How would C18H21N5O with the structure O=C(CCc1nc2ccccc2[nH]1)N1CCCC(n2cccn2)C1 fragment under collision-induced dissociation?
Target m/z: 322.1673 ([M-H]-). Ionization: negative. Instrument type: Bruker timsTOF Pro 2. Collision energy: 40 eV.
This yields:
5-30%: 171.0560 [C10H7N2O-], 173.0811
30-100%: 143.0617 [C9H7N2-]
